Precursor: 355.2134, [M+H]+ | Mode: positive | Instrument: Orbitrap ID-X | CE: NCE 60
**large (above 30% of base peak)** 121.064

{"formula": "C20H26N4O2", "fragments": "121.064 C8H9O+", "diagnostic_ions": "121.064 = methoxybenzyl", "rdbe": "10", "smiles": "COc1ccc(Cn2cc(C(=O)N3CCC(N4CCCC4)C3)cn2)cc1"}
